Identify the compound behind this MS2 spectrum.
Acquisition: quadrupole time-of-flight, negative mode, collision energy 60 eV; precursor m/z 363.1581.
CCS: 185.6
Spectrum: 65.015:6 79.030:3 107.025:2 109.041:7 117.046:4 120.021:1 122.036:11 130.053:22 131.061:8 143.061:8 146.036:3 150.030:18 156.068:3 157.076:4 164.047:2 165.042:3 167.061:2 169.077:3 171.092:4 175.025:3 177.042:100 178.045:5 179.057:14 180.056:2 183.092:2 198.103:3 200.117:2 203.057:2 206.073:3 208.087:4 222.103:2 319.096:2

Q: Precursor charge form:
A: [M-H]-
Q: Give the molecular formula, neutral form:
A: C19H20N6O2
Q: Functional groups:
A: aniline nitrogen; nitrile; benzene ring; piperidine; imidazole; pyrimidine
Q: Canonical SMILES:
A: Cn1c(N2CCCC(c3nc4ccccc4[nH]3)C2)c(C#N)c(=O)n(C)c1=O
